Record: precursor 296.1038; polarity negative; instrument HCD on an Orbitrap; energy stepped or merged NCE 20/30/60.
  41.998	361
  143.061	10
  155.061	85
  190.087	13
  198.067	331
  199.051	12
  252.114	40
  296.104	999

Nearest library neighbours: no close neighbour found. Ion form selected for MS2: [M-H]-. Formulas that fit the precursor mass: C16H15N3O3 (-0.9 ppm), C8H19N5O5S (+1.3 ppm), C12H19F3NO2P (+1.8 ppm), C10H16N7O2P (+2.6 ppm), C11H15F4N3O2 (+3.5 ppm); 17 CHNOPSFCl formulas within 5 ppm. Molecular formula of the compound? C16H15N3O3. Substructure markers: 41.998 = cyanate. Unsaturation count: 11. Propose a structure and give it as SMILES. O=C(NCC1(C(=O)O)CC1)c1ccc(-c2ccccn2)nc1.
